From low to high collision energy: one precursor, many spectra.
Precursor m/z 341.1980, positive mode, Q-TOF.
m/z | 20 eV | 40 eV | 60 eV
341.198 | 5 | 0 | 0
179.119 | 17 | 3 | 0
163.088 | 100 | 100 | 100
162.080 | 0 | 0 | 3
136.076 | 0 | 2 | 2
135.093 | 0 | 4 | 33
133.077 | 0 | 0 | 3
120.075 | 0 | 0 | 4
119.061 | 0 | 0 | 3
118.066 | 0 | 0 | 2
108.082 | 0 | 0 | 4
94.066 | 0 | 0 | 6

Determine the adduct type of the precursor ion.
[M+H]+
What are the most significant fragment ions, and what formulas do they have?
179.119 C10H15N2O+; 163.088 C9H11N2O+; 135.093 C8H11N2+
Elemental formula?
C19H24N4O2
Inferred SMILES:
Cc1cc(C)c(NC(=O)N2CCN(c3ccccc3O)CC2)c(C)n1
